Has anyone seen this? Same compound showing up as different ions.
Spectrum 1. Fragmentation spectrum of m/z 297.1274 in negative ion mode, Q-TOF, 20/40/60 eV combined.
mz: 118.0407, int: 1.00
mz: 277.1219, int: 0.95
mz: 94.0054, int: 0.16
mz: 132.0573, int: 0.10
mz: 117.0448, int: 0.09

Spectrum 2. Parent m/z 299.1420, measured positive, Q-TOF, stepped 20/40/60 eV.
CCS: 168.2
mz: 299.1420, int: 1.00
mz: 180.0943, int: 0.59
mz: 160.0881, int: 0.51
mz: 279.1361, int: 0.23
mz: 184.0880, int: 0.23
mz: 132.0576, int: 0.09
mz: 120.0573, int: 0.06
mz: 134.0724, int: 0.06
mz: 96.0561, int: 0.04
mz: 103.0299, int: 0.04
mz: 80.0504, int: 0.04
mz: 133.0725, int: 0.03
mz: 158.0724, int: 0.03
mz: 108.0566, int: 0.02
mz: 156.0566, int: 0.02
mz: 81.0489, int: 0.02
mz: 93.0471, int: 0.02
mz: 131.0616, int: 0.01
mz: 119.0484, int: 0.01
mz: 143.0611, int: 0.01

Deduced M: 298.1347 from 297.1274 as [M-H]-, 298.1347 from 299.1420 as [M+H]+.
- Elemental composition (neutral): C15H15FN6
- Fragmentation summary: from the [M+H]+ precursor, 279.1361 C15H15N6+, 184.0880 C11H10N3+, 180.0943 C9H11FN3+, 160.0881 C9H10N3+, 132.0576 C7H6N3+
- Give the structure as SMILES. N#Cc1ccc(NCC2CC(F)CN2c2cccnn2)nc1
